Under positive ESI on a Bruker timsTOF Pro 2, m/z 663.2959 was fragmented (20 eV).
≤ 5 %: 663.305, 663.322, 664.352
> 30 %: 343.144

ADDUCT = [2M+Na]+
FORMULA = C17H21FN2O3
